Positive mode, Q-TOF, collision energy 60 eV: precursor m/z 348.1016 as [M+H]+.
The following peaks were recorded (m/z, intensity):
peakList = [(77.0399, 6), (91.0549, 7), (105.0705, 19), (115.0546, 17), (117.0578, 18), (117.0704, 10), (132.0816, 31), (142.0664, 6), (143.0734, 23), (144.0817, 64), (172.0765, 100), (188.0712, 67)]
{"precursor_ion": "C16H18N3O4S+", "formula": "C16H17N3O4S", "groups": "lactam; sulfonamide; benzene ring", "smiles": "Cc1cnc(CNS(=O)(=O)c2cc3c4c(c2)CC(=O)N4CCC3)o1"}
